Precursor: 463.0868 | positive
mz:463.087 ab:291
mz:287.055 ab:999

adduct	[M+H]+
candidate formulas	C21H18O12 (-0.7 ppm), C18H22Cl2FN4O3P (+1.0 ppm), C18H19FO13 (-3.1 ppm), C14H14F4N10S2 (+3.2 ppm), C14H23FN2O10S2 (+3.7 ppm); 212 CHNOPSFCl formulas within 5 ppm
formula	C21H18O12
precursor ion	C21H19O12+
neutral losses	C6H8O6 (an anhydro-hexuronic acid) to 287.055
class	Flavonoids / Flavonoid glycosides
np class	Shikimates and Phenylpropanoids; Flavonoids
name	Luteolin 3'-o-glucuronide
smiles	O=c1cc(-c2ccc(O)c(OC3OC(C(=O)O)C(O)C(O)C3O)c2)oc2cc(O)cc(O)c12
instrument	Orbitrap ID-X
collision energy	NCE 20%
